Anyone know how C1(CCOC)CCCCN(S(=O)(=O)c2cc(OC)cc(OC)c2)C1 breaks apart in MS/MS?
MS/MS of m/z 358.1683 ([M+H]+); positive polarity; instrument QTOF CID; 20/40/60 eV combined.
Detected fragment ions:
326.143 100 (C16H24NO4S+), 137.061 32 (C8H9O2+),
122.037 20 (C7H6O2+), 82.066 18 (C5H8N+),
125.121 16 (C8H15N+), 358.170 16 (C17H28NO5S+),
124.113 13 (C8H14N+), 230.049 11 (C9H12NO4S+),
201.023 8 (C8H9O4S+), 109.102 5 (C8H13+),
270.080 5 (C12H16NO4S+), 107.050 5 (C7H7O+),
107.014 5, 77.040 5 (C6H5+),
244.065 3 (C10H14NO4S+), 110.098 3 (C7H12N+)
CCS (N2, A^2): 178.3
